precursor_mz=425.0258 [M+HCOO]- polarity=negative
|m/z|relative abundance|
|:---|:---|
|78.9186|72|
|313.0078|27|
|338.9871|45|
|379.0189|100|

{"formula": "C18H13BrN4O", "neutral_losses": "CH2O2 (formic acid from the adduct) to 379.0189", "diagnostic_ions": "78.9186 = bromide", "smiles": "CC#CC(=O)Nc1ccc2ncnc(Nc3cccc(Br)c3)c2c1", "instrument": "Orbitrap ID-X, MSn scans merged into one pseudo-MS2", "collision_energy": "NCE 20/30/40/60 merged"}
